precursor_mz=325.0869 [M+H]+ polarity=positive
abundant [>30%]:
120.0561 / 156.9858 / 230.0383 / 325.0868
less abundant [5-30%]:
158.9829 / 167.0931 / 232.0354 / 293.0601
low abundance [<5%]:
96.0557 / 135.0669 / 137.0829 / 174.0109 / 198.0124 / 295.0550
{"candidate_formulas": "C14H14ClFN4O2 (+2.1 ppm), C10H7F3N10 (-3.4 ppm), C19H16O3S (-7.4 ppm), C9H16F4N2O4S (+9.0 ppm); 85 CHNOPSFCl formulas within 10 ppm", "formula": "C14H14ClFN4O2", "fragments": "230.0383 C10H10ClFNO2+; 156.9858 C7H3ClFO+; 120.0561 C6H6N3+", "rdbe": "9", "smiles": "COC1CC(c2ncn[nH]2)N(C(=O)c2ccc(F)c(Cl)c2)C1", "instrument": "Bruker timsTOF Pro 2", "collision_energy": "20 eV", "ccs": "171.3"}
